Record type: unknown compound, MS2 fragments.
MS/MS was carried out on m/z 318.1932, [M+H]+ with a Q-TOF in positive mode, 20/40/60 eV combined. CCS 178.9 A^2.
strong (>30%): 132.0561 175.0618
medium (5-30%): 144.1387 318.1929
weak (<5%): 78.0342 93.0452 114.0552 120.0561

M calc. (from [M+H]+): 318.1932 - 1.0073 = 317.1859 Da
Note: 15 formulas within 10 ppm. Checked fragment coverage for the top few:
C16H23N5O2 +2.4 ppm, 100%
C14H28N3O3P -2.9 ppm, 70%
C11H24ClN9 +5.1 ppm, 70%
With C16H23N5O2, the peak at m/z 114.0552 becomes C5H8NO2+; with C11H24ClN9 it stays unassigned.
Best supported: C16H23N5O2, mass error +2.4 ppm, RDBE 8.
So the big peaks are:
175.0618 C8H7N4O+, loss of C8H17NO
144.1387 C8H18NO+, loss of C8H6N4O
132.0561 C7H6N3+, loss of C9H18N2O2
120.0561 C6H6N3+, loss of C10H18N2O2
93.0452 C5H5N2+, loss of C11H19N3O2
78.0342 C5H4N+, loss of C11H20N4O2
Name: 3-(2-methylpropyl)-N-({[1,2,4]triazolo[4,3-a]pyridin-3-yl}methyl)morpholine-4-carboxamide; Formula: C16H23N5O2; SMILES: CC(C)CC1COCCN1C(=O)NCc1nnc2ccccn12
